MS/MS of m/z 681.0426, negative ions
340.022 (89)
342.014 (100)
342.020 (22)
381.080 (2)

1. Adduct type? [2M-H]-
2. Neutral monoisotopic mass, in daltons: 341.0263
3. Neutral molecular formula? C14H16BrNO4
4. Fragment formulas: 340.022 C14H15BrNO4-
5. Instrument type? Bruker timsTOF Pro 2
6. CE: 40 eV
